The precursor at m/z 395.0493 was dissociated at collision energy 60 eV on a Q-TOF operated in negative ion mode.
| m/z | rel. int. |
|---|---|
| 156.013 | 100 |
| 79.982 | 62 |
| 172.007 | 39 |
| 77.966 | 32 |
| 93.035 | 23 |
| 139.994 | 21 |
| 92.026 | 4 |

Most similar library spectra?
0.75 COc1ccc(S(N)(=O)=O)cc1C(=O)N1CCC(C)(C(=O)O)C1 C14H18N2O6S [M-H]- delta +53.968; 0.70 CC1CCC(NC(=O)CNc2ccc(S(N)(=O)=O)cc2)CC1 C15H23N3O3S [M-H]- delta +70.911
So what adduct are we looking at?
[M-H]-
Uncharged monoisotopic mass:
396.0562
Best-fit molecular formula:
C15H16N4O5S2
Which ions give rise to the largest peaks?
156.013 C6H6NO2S-, 79.982 H2NO2S-, 77.966 NO2S-
Any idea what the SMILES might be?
Cc1ccc(-c2n[nH]c(NS(=O)(=O)c3ccc(S(N)(=O)=O)cc3)c2C)o1
Name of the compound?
N1-[4-methyl-3-(5-methylfuran-2-yl)-1H-pyrazol-5-yl]benzene-1,4-disulfonamide
